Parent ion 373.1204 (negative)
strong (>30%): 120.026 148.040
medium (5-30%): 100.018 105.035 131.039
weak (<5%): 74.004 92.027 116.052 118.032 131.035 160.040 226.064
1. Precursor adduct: [M+HCOO]-
2. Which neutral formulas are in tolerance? C16H19F3N2S (+0.3 ppm), C18H17FN2O3 (-0.4 ppm), C19H21O3P (-1.9 ppm), C13H20F4N2OS (-3.2 ppm), C13H23F3N2S2 (-10.0 ppm); 60 CHNOPSFCl formulas within 10 ppm
3. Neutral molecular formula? C18H17FN2O3
4. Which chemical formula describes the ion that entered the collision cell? C19H18FN2O5-
5. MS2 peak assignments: 148.040 C8H6NO2-, 120.026 C7H3FN-, 105.035 C7H5O-
6. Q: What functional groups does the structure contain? amide, alcohol, nitrile, benzene ring, aryl fluoride
7. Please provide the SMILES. CC(O)CNC(=O)c1cccc(OCc2ccc(C#N)c(F)c2)c1
8. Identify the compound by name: 3-[(4-cyano-3-fluorophenyl)methoxy]-N-(2-hydroxypropyl)benzamide
9. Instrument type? Bruker timsTOF Pro 2
10. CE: 60 eV
11. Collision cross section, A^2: 187.3
